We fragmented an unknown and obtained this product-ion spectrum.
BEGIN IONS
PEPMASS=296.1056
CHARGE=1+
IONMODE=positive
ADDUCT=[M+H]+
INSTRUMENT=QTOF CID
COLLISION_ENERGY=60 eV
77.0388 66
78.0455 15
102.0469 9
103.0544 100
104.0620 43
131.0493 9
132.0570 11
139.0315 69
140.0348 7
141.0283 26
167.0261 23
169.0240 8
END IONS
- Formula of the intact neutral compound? C15H18ClNO3
- Best-matching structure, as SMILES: O=C(NCc1cc(Cl)cc2c1OCC2)C1CCCOC1
